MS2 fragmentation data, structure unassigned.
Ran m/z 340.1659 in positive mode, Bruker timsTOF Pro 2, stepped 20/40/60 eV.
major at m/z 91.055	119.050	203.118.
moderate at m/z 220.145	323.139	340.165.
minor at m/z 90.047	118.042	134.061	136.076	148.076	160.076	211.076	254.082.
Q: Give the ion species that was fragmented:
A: [M+H]+
Q: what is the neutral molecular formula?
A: C19H21N3O3
Q: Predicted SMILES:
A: NC(=O)c1ccccc1OCc1cccc(C(=O)N2CCC(N)C2)c1
